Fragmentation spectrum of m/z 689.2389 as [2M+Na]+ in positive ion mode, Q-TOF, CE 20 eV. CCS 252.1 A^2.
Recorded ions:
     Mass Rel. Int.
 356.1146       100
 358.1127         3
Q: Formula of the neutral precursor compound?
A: C17H20ClN3O2
